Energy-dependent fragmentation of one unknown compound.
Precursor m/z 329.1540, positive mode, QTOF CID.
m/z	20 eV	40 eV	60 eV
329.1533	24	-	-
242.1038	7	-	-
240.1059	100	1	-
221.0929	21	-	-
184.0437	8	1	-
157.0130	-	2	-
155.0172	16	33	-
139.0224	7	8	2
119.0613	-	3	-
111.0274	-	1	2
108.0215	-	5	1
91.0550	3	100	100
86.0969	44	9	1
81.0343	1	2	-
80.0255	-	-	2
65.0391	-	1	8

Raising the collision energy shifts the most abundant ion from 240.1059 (C12H18NO2S+) to 91.0550 (C7H7+).
Adduct	[M+H]+
Fragments	240.1059 C12H18NO2S+; 155.0172 C7H7O2S+; 91.0550 C7H7+; 86.0969 C5H12N+
Formula	C15H24N2O4S
Smiles	Cc1ccc(S(=O)(=O)NC(CC(C)C)C(=O)NCCO)cc1
